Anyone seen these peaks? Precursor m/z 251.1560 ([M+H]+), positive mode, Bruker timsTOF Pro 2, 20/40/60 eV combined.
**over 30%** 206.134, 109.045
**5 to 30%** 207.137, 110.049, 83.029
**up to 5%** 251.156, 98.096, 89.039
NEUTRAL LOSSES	CH3NO (formamide (or NH3 + CO)) to 206.134
FORMULA	C14H19FN2O
SMILES	NC(=O)C1(NCc2ccc(F)cc2)CCCCC1
